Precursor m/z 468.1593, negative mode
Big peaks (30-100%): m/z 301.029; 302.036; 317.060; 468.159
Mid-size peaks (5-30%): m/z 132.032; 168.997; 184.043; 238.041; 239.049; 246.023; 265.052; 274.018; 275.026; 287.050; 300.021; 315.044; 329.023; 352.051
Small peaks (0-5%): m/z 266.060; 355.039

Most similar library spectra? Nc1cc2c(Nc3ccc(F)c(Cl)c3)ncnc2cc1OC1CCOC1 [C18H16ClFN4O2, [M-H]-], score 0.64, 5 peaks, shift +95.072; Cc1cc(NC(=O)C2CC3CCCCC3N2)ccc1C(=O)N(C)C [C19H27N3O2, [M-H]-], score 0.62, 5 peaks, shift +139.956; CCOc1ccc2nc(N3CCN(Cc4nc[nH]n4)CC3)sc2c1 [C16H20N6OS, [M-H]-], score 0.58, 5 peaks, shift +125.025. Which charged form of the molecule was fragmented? [M-H]-. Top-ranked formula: C24H25ClFN5O2. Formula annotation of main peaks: 317.060 C18H10ClN4-. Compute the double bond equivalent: 14. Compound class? Benzodiazines. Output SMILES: COc1cc2ncnc(Nc3ccc(F)c(Cl)c3)c2cc1NC(=O)C=CCN1CCCCC1. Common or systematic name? Dacomitinib. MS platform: Orbitrap ID-X, MSn scans merged into one pseudo-MS2. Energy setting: NCE 20/40/45/60 merged.
